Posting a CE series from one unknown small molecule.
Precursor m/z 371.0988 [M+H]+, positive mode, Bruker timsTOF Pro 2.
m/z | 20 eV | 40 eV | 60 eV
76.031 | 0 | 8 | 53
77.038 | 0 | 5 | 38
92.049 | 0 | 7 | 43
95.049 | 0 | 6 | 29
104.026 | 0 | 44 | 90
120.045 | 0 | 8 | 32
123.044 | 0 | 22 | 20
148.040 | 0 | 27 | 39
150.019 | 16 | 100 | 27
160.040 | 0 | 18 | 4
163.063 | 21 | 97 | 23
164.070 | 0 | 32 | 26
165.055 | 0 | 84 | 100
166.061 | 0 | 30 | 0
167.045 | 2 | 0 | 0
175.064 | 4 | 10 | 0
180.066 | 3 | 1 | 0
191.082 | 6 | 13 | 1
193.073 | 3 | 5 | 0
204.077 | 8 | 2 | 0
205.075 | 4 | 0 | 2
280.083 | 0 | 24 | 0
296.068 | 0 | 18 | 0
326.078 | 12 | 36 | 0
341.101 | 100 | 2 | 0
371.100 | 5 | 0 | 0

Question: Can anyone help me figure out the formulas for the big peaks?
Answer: 175.064 C8H7N4O+; 160.040 C9H6NO2+; 150.019 C7H4NO3+; 123.044 C7H7O2+; 120.045 C7H6NO+; 95.049 C6H7O+; 92.049 C6H6N+; 77.038 C6H5+
Question: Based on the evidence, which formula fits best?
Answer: C17H14N4O6
Question: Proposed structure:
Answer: COc1ccc(-c2nonc2NC(=O)c2cccc([N+](=O)[O-])c2)cc1OC
Question: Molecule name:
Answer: N-[4-(3,4-dimethoxyphenyl)-1,2,5-oxadiazol-3-yl]-3-nitrobenzamide
